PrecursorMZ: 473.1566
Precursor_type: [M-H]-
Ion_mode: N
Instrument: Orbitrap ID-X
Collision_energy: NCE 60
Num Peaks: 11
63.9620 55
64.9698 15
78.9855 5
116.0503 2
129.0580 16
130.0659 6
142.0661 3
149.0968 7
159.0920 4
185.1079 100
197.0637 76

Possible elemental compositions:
C27H27ClN4S (-1.3 ppm), C16H32ClN4O8P (-1.6 ppm), C24H30N2O4S2 (-1.7 ppm), C13H28Cl2N10O5 (+3.7 ppm), C12H27F5N8O2S2 (+4.3 ppm); 162 CHNOPSFCl formulas within 5 ppm
Neutral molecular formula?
C24H30N2O4S2
Groups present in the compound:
sulfone, secondary amine, benzene ring, indole
SMILES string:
CC(C)(C)c1ccc(S(=O)(=O)C2CS(=O)(=O)CC2NCCc2c[nH]c3ccccc23)cc1
